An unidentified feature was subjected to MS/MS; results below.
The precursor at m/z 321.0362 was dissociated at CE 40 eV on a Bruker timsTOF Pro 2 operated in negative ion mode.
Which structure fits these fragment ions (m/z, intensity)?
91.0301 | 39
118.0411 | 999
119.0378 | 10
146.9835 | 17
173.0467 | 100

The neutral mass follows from [M-H]- as 321.0362 + 1.0073 = 322.0435 Da.
Neutral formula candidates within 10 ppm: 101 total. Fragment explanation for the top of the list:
C11H12F2N2O5S -0.1 ppm, 100%
C14H9ClF2N4O +0.6 ppm, 100%
C9H7ClN10O2 -2.2 ppm, 100%
C14H14N2O3S2 -3.4 ppm, 100%
Candidates C14H9ClF2N4O and C9H7ClN10O2 share identical fragment coverage; final call C14H9ClF2N4O (+0.6 ppm, RDBE 11).
Fragment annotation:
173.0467 C8H5N4O-, loss of C6H3ClF2
118.0411 C6H4N3-, loss of C8H4ClF2NO
The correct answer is 2-chloro-4,5-difluoro-N-({[1,2,4]triazolo[4,3-a]pyridin-3-yl}methyl)benzamide, C14H9ClF2N4O, SMILES C(=O)(NCc1nnc2ccccn12)c1cc(F)c(F)cc1Cl.
